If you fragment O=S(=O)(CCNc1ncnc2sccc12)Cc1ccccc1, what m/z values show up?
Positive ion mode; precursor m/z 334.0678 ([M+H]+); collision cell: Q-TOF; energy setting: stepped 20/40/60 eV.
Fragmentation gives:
strong (>30%): 124.010 151.021 178.044 334.068
medium (5-30%): 96.999 136.010 164.028 180.044
weak (<5%): 91.055 126.005 153.016 270.104
